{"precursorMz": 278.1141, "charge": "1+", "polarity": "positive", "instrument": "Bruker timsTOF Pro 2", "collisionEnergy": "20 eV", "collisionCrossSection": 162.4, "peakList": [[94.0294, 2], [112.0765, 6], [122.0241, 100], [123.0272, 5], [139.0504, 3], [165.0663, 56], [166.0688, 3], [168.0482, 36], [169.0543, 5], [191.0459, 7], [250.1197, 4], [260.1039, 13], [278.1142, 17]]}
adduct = [M+H]+
fragments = 260.1039 C13H14N3O3+, 165.0663 C8H9N2O2+, 122.0241 C6H4NO2+
formula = C13H15N3O4
rdbe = 8
smiles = CC(C)N1C(=O)CC(NC(=O)c2cccnc2O)C1=O
